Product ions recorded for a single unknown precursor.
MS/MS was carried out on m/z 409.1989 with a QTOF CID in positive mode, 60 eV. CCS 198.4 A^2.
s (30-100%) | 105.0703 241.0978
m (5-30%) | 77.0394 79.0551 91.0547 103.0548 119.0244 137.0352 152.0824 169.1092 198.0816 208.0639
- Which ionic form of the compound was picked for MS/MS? [M+H]+
- MolecularFormula: C21H24N6O3
- Connectivity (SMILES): Cc1ccc(Oc2ccc(NC(=O)N3CCC(c4nc(=O)[nH][nH]4)CC3)cn2)cc1C
